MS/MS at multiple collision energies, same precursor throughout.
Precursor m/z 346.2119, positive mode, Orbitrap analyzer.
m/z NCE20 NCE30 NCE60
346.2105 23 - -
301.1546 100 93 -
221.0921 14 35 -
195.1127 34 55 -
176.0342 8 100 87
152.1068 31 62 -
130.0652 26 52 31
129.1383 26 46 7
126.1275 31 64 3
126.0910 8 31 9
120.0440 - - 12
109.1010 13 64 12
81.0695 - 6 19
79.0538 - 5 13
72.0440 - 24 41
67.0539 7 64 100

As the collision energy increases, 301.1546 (C17H21N2O3+) gives way to 67.0539 (C5H7+) as the dominant ion.
- Which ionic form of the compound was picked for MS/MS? [M+H]+
- For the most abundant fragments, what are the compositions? 301.1546 C17H21N2O3+, 221.0921 C11H13N2O3+, 195.1127 C10H15N2O2+, 176.0342 C9H6NO3+, 152.1068 C9H14NO+, 130.0652 C9H8N+, 126.1275 C8H16N+, 126.0910 C7H12NO+
- Neutral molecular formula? C19H27N3O3
- Any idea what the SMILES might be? COc1ccc(C(=O)N(C)C)cc1NC(=O)N1CCCC1C1CCC1
